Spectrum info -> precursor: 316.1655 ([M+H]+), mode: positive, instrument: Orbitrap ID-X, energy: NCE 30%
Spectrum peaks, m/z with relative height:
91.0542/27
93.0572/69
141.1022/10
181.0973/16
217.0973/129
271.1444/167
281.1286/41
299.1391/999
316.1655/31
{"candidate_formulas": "C17H21N3O3 (-0.2 ppm), C13H25F3NO2P (+2.3 ppm), C11H27Cl2N5O (-3.3 ppm), C14H22FN3O4 (-3.8 ppm); 16 CHNOPSFCl formulas within 5 ppm", "formula": "C17H21N3O3", "fragments": "299.1391 C17H19N2O3+, 271.1444 C16H19N2O2+, 217.0973 C12H13N2O2+", "smiles": "NC(=O)C1CCN(C2CC(=O)N(Cc3ccccc3)C2=O)CC1", "name": "1-(1-benzyl-2,5-dioxopyrrolidin-3-yl)piperidine-4-carboxamide"}
